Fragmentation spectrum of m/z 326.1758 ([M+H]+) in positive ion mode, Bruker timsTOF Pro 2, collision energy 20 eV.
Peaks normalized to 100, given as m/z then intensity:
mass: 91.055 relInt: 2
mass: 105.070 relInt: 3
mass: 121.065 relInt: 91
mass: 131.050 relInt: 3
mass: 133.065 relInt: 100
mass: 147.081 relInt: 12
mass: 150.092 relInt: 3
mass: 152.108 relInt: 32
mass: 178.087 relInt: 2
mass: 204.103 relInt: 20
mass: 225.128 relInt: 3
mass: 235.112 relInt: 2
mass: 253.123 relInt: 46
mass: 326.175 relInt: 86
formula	C20H23NO3
smiles	COc1cccc(CN(C)C(=O)CC2OCCc3ccccc32)c1
name	2-(3,4-dihydro-1H-2-benzopyran-1-yl)-N-[(3-methoxyphenyl)methyl]-N-methylacetamide
